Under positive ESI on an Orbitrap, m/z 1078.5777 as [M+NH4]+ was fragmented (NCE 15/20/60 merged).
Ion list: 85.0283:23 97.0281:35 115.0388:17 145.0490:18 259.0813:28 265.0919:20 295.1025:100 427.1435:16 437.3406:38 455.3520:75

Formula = C52H84O22
Groups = aldehyde; alcohol; glycoside
Smiles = C1CC2(C)C(CCC34OCC5(CCC(C)(C=O)CC53)C(O)CC24C)C2(C)CCC(OC3OCC(OC4OC(CO)C(O)C(O)C4OC4OCC(O)C(O)C4O)C(O)C3OC3OC(CO)C(O)C(O)C3O)C(C)(C)C12
Name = Ardisiacrispin A
